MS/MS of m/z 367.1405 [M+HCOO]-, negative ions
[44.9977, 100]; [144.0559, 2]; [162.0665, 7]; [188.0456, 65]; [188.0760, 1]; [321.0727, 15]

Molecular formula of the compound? C18H18N4O2. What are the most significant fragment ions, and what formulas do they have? 162.0665 C8H8N3O-. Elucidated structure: O=C(NCCc1ccccc1)NCc1nccnc1-c1ccoc1. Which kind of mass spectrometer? Orbitrap ID-X. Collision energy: 20% (normalized).
